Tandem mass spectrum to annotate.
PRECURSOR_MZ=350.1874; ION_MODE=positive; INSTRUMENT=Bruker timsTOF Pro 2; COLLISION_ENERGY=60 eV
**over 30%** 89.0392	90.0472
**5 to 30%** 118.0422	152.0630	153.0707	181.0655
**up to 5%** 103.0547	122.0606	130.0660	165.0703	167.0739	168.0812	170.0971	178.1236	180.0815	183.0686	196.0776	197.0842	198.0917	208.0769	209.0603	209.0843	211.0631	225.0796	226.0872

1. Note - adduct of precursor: [M+H]+
2. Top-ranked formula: C21H23N3O2
3. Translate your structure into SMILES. CC(C)(C)c1ccc(O)c(NC(=O)c2cccc(Cn3ccnc3)c2)c1
